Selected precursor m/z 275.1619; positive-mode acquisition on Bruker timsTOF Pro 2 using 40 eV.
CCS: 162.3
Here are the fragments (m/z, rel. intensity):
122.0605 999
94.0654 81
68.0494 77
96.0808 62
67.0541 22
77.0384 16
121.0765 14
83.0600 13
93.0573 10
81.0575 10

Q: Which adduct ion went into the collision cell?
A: [M+H]+
Q: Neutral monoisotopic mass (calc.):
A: 274.1542
Q: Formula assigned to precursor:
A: C13H19N6O+
Q: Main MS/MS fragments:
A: 122.0605 C7H8NO+; 96.0808 C6H10N+; 94.0654 C6H8N+; 68.0494 C4H6N+
Q: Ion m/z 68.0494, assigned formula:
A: C4H6N+
Q: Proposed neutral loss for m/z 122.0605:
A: C6H11N5
Q: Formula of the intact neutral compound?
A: C13H18N6O
Q: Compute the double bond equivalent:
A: 8
Q: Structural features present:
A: amide; secondary amine; pyrrolidine
Q: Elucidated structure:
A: Cc1ccc(C(=O)NC2CNCC2n2ccnn2)n1C
